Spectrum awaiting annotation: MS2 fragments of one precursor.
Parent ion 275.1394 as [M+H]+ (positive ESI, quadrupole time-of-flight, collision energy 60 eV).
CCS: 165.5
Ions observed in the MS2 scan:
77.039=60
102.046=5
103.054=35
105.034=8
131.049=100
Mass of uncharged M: 274.1317
Which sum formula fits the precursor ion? C15H19N2O3+
What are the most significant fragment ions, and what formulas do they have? 131.049 C9H7O+; 103.054 C8H7+; 102.046 C8H6+; 77.039 C6H5+
Diagnostic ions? 77.039 = phenyl
Suggest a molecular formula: C15H18N2O3
Inferred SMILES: O=C(O)CN1CCN(Cc2cc3ccccc3o2)CC1
